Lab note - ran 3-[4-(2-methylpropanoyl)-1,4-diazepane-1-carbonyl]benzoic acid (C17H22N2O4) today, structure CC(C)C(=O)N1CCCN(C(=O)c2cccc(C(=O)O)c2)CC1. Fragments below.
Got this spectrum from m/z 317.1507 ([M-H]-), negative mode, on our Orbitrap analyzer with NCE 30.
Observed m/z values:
70.0658=0.05
86.0607=0.07
112.0766=0.22
120.0453=0.81
146.0611=0.20
174.0922=0.04
203.1192=1.00
273.1618=0.10
317.1522=0.26
